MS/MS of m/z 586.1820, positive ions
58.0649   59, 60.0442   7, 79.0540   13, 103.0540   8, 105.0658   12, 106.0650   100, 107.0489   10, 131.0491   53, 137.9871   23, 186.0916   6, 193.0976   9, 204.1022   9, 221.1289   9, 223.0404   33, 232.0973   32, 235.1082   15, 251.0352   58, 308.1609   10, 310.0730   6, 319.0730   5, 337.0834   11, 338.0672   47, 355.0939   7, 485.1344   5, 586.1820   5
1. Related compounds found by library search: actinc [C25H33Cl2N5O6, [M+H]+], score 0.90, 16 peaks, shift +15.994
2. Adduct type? [M+H]+
3. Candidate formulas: C21H38Cl2FNO12 (-1.3 ppm), C25H33Cl2N5O7 (-1.7 ppm), C38H21F2N5 (-3.0 ppm), C15H34F2N9O7PS2 (+3.2 ppm), C29H29F6NO3S (-4.3 ppm); 326 CHNOPSFCl formulas within 5 ppm
4. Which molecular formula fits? C25H33Cl2N5O7
5. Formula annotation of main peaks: 79.0540 C6H7+
6. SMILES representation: CCC1NC(=O)C2C(Cl)C(Cl)CN2C(=O)C(C(C)O)NC(=O)CC(c2ccccc2)NC(=O)C(CO)NC1=O
7. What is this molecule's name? Astin A
8. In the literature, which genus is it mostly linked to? Aster
9. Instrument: Orbitrap ID-X
10. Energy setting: NCE 20/30/60 merged
